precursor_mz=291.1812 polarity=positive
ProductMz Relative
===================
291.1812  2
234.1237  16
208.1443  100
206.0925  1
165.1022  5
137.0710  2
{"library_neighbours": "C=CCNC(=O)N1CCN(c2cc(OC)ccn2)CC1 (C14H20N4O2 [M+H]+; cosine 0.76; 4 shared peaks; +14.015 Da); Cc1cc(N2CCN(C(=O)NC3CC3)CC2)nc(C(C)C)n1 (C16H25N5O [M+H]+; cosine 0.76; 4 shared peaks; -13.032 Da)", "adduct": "[M+H]+", "formula": "C15H22N4O2", "fragments": "234.1237 C12H16N3O2+, 208.1443 C11H18N3O+, 165.1022 C9H13N2O+", "groups": "urea, pyridine, piperazine", "smiles": "CCOc1cccc(N2CCN(C(=O)NC3CC3)CC2)n1", "instrument": "Orbitrap ID-X", "collision_energy": "20% (normalized)"}
